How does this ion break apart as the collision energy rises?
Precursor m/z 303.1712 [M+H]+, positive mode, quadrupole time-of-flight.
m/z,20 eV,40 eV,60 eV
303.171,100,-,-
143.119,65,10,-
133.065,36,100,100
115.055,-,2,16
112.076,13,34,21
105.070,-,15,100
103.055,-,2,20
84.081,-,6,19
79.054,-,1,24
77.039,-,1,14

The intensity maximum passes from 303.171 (C17H23N2O3+) at low energy to 105.070 (C8H9+) at high energy.
fragments: 143.119 C7H15N2O+, 133.065 C9H9O+, 115.055 C9H7+, 112.076 C6H10NO+, 105.070 C8H9+, 103.055 C8H7+, 84.081 C5H10N+, 79.054 C6H7+
formula: C17H22N2O3
smiles: CNC(=O)C1CCN(C(=O)C2CCc3cccc(O)c32)CC1
